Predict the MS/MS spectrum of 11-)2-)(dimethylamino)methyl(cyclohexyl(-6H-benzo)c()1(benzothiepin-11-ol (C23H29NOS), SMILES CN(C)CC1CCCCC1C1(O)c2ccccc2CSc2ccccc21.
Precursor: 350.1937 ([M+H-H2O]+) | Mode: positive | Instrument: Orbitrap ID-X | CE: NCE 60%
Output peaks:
strong (>30%): 58.065 [C3H8N+] 178.078 [C14H10+] 223.058 [C15H11S+]
medium (5-30%): 222.050 [C15H10S+] 124.112 [C8H14N+] 110.096 [C7H12N+] 211.058 [C14H11S+] 129.070 [C10H9+] 123.026 [C7H7S+] 179.085 [C14H11+] 204.094 [C16H12+] 229.101 [C18H13+] 84.080 [C5H10N+] 221.042 [C15H9S+] 215.086 [C17H11+] 91.054 [C7H7+] 135.026 [C8H7S+] 147.026 [C9H7S+] 44.979 [CHS+]
